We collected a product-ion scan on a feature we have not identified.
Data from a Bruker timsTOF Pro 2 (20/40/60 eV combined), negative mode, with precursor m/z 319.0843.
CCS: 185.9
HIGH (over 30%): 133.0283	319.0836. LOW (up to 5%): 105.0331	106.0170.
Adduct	[M-H]-
Neutral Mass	320.0909
Precursor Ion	C17H11N4O3-
Formula	C17H12N4O3
Rdbe	14
Groups	benzene ring, pyridine
Smiles	o1nc(-c2ccc(=O)[nH]c2)nc1-c1cc2ccccc2c(=O)n1C
Name	2-methyl-3-[3-(6-oxo-1,6-dihydropyridin-3-yl)-1,2,4-oxadiazol-5-yl]-1,2-dihydroisoquinolin-1-one
